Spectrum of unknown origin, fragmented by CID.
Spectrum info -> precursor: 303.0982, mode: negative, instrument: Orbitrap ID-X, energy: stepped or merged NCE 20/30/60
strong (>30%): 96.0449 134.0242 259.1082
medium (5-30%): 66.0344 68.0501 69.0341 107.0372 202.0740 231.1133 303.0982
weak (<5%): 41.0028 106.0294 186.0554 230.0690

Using [M-H]-, the arithmetic 303.0982 + 1.0073 gives 304.1055 Da for M.
My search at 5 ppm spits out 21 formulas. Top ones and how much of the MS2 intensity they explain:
C13H18F2N2O2S -0.8 ppm, 99%
C10H17ClN6O3 +1.3 ppm, 100%
C15H16N2O5 -1.5 ppm, 100%
C9H17N6O4P +1.9 ppm, 83%
C10H19F3N2O3S -4.5 ppm, 72%
Coverage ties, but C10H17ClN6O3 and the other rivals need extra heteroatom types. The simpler C15H16N2O5 is right (-1.5 ppm; RDBE 9).
Assign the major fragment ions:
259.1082 C14H15N2O3-, loss of carbon dioxide (CO2)
134.0242 C7H4NO2-, loss of C8H11NO3
107.0372 C6H5NO-, loss of C9H10NO4
96.0449 C5H6NO-, loss of C10H9NO4
66.0344 C4H4N-, loss of C11H11NO5
Substructure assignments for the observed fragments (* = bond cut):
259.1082 *c1ncoc1CCC(=O)Nc1ccc(OCC)cc1
134.0242 *Oc1ccc(NC(*)=O)cc1
107.0372 *Nc1ccc(O*)cc1
96.0449 *CCc1ocnc1*
Everything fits CCOc1ccc(NC(=O)CCc2ocnc2C(=O)O)cc1, a C15H16N2O5 molecule.
